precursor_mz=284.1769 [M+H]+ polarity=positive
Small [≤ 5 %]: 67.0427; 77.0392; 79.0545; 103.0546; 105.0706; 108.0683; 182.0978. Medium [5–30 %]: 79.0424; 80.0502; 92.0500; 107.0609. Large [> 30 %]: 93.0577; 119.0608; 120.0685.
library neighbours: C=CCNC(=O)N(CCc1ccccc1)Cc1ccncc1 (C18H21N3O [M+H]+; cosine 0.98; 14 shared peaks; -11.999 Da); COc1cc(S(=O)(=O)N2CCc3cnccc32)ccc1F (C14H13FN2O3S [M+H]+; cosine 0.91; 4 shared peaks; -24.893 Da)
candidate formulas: C14H22FN3O2 (+0.1 ppm), C7H22FN9S (-2.4 ppm), C17H21N3O (+4.1 ppm), C10H18FN9 (+9.5 ppm); 14 CHNOPSFCl formulas within 10 ppm
formula: C17H21N3O
fragments: 120.0685 C7H8N2+, 119.0608 C7H7N2+, 107.0609 C6H7N2+, 105.0706 C8H9+, 93.0577 C6H7N+, 92.0500 C6H6N+, 80.0502 C5H6N+, 79.0424 C5H5N+
smiles: C(CN(Cc1ccncc1)C(=O)NCC)c1ccccc1
instrument: Bruker timsTOF Pro 2
collision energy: 60 eV
ccs: 171.4
